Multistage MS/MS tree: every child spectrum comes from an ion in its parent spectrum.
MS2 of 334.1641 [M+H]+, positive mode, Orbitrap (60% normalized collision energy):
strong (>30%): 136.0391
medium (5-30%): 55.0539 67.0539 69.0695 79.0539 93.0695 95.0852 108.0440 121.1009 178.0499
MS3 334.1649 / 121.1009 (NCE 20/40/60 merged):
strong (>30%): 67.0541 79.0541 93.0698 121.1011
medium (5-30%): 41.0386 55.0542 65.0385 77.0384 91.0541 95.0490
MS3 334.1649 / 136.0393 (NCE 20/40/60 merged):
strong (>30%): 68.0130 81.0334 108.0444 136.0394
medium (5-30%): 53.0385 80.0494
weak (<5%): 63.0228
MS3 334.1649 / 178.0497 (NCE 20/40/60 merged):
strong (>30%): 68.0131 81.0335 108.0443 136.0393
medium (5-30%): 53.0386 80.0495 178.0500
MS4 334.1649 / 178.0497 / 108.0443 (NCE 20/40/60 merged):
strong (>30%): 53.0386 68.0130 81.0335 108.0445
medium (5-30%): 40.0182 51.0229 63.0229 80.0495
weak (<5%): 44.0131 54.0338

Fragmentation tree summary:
C18H24NO5+, minus C9H11NO5 gives C9H13+
C18H24NO5+, minus C11H18O3 gives C7H6NO2+
C18H24NO5+, minus C9H16O2 gives C9H8NO3+, minus C3H2O2 gives C6H6NO+
FORMULA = C18H23NO5
SMILES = CC(=O)Oc1ccc(NC(=O)CCC2CCCCC2)c(C(=O)O)c1
NAME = 5-(acetyloxy)-2-[(3-cyclohexylpropanoyl)amino]benzoic acid
